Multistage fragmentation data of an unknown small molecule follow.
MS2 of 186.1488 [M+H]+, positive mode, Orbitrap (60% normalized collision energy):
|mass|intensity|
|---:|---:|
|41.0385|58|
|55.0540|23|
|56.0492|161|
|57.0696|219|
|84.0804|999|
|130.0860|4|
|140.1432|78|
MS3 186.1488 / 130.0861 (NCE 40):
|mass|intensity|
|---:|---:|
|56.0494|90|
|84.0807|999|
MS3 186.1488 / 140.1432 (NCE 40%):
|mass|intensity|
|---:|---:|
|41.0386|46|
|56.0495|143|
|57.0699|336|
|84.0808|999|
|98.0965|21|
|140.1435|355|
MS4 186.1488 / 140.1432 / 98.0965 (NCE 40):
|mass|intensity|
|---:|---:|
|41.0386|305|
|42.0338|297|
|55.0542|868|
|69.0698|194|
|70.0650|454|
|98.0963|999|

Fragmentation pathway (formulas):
C10H20NO2+, minus C4H8 gives C6H12NO2+
C10H20NO2+, minus CH2O2 gives C9H18N+, minus C3H6 gives C6H12N+
1. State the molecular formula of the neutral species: C10H19NO2
2. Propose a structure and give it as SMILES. C(C(C)C)N1CCCCC1C(=O)O
